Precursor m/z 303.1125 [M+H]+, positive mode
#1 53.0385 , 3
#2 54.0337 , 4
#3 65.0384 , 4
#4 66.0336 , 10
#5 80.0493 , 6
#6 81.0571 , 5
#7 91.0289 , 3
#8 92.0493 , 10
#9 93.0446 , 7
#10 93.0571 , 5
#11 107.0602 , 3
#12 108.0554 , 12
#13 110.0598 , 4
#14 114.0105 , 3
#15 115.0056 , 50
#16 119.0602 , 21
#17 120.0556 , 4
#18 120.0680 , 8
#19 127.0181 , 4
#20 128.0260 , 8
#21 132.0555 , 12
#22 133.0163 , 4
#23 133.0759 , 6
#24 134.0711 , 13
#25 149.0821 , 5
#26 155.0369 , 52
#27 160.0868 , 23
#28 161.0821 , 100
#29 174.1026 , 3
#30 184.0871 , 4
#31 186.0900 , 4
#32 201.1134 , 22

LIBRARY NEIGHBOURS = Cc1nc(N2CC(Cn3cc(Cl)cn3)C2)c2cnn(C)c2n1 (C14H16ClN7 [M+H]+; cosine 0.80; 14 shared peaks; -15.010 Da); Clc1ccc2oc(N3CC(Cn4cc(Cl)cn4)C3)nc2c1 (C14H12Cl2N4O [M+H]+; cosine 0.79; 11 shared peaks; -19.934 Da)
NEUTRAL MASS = 302.1047
FORMULA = C14H15ClN6
SMILES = n1(CC2CN(c3cc(C)nc4ccnn34)C2)cc(Cl)cn1
NAME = 4-chloro-1-[(1-{5-methylpyrazolo[1,5-a]pyrimidin-7-yl}azetidin-3-yl)methyl]-1H-pyrazole
INSTRUMENT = Orbitrap ID-X
COLLISION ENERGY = 60% (normalized)
